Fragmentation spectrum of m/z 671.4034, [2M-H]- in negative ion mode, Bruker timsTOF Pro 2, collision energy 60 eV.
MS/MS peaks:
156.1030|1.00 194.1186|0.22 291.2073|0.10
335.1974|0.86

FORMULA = C18H28N2O4
FRAGMENTS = 335.1974 C18H27N2O4-; 291.2073 C17H27N2O2-; 194.1186 C11H16NO2-; 156.1030 C8H14NO2-
RDBE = 6
SMILES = O=C(O)CCC1CCCCN1C(=O)C1CC(=O)N(C2CCCC2)C1
